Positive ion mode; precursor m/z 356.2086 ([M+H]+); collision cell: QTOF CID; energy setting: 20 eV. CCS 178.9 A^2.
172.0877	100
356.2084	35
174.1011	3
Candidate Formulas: C16H34FNO2S2 (-0.5 ppm), C14H28F3N5S (-1.2 ppm), C19H25N5O2 (+1.4 ppm), C12H30N5O5P (+8.1 ppm); 34 CHNOPSFCl formulas within 10 ppm
Formula: C19H25N5O2
Smiles: Cn1cc(CN2CCN(C(=O)C3CCCO3)CC2)c(-c2cccnc2)n1
Name: 1-{[1-methyl-3-(pyridin-3-yl)-1H-pyrazol-4-yl]methyl}-4-(oxolane-2-carbonyl)piperazine
